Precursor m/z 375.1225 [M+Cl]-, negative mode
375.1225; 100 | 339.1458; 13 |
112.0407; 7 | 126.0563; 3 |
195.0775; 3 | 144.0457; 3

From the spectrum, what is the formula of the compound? C18H20N4O3
Precursor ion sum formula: C18H20ClN4O3-
For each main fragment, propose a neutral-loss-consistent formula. 339.1458 C18H19N4O3-; 126.0563 C6H8NO2-
What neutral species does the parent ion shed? ClH (hydrogen chloride) to 339.1458
Which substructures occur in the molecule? amide, alcohol, benzene ring, pyrazole
Which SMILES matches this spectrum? Cc1noc(C)c1CC(=O)NCC(O)c1ccc(-n2cccn2)cc1
Which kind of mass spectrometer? Orbitrap ID-X, MSn scans merged into one pseudo-MS2
Which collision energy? stepped or merged NCE 15/20/40/60
